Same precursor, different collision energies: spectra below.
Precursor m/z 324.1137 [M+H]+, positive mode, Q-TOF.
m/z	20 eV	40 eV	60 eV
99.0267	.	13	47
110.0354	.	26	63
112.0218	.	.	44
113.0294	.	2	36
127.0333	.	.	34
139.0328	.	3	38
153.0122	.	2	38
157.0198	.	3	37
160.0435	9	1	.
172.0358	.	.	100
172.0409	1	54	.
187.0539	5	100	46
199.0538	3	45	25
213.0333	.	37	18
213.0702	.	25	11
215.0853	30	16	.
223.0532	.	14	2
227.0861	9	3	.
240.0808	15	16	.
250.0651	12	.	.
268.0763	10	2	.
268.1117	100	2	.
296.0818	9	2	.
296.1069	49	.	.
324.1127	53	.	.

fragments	223.0532 C10H11N2O2S+, 215.0853 C9H15N2O2S+, 213.0702 C9H13N2O2S+, 213.0333 C8H9N2O3S+, 199.0538 C8H11N2O2S+, 187.0539 C7H11N2O2S+, 153.0122 C6H5N2OS+, 139.0328 C6H7N2S+
formula	C13H17N5O3S
smiles	CCOC(=O)c1sc(NC(=O)c2n[nH]nc2C)nc1C(C)C
